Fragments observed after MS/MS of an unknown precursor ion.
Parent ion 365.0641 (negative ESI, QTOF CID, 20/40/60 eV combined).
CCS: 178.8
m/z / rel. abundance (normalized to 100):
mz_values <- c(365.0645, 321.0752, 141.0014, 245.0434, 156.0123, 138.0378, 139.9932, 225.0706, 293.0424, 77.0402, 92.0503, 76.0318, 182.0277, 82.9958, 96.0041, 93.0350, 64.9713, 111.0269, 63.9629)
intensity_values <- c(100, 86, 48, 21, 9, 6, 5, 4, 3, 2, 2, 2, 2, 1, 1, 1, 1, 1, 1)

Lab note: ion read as [M-H]-, so M = 365.0641 + 1.0073 = 366.0714 Da.
How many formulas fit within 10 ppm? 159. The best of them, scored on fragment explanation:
C15H16FN4O2PS -0.5 ppm, 100%
C14H12F2N6O2S +0.9 ppm, 100%
C13H19FN2O5S2 -1.5 ppm, 99%
C16H18N2O4S2 +1.6 ppm, 100%
C11H13F3N6O3S -2.2 ppm, 99%
Rather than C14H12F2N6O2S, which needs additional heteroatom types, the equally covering C16H18N2O4S2 is selected (+1.6 ppm, RDBE 9).
Reading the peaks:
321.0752 C15H17N2O2S2-, loss of carbon dioxide (CO2)
245.0434 C9H13N2O2S2-, loss of C7H4O2
225.0706 C10H13N2O2S-, loss of C6H4O2S
156.0123 C6H6NO2S-, loss of C10H11NO2S
141.0014 C6H5O2S-, loss of C10H12N2O2S
139.9932 C6H4O2S-, loss of C10H13N2O2S
138.0378 C7H8NS-, loss of C9H9NO4S
All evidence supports C16H18N2O4S2 with the connectivity O=C(O)c1ccc(S(=O)(=O)N2CCN(Cc3cccs3)CC2)cc1.
Other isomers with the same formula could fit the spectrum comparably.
